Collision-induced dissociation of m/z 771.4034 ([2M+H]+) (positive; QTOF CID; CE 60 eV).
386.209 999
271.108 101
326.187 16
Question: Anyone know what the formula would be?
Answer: C21H27N3O4
Question: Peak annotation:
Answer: 386.209 C21H28N3O4+; 271.108 C15H15N2O3+
Question: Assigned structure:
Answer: Cc1nn(-c2ccc(C(=O)NC(C)C3CCOC3)cc2)c(C)c1CCC(=O)O
